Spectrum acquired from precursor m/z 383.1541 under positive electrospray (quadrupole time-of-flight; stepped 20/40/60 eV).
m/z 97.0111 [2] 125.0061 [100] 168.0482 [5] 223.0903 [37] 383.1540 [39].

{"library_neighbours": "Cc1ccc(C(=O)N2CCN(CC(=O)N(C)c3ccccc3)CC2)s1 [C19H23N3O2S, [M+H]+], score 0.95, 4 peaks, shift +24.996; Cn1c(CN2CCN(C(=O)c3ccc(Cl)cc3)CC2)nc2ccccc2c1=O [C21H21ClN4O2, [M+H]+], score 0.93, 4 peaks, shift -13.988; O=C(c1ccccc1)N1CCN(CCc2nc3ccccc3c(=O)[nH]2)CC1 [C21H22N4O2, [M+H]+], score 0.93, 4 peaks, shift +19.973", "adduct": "[M+H]+", "formula": "C20H22N4O2S", "name": "3-methyl-2-{[4-(5-methylthiophene-2-carbonyl)piperazin-1-yl]methyl}-3,4-dihydroquinazolin-4-one", "smiles": "Cc1ccc(C(=O)N2CCN(Cc3nc4ccccc4c(=O)n3C)CC2)s1"}
